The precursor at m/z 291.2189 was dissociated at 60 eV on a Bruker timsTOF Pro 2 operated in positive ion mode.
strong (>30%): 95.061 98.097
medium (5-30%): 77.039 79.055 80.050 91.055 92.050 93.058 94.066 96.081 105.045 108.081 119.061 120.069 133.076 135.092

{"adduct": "[M+H]+", "formula": "C16H26N4O", "smiles": "C1CCC(c2cnn(C)c2)N1CC1CCN(C(C)=O)CC1", "name": "1-(4-{[2-(1-methyl-1H-pyrazol-4-yl)pyrrolidin-1-yl]methyl}piperidin-1-yl)ethan-1-one"}
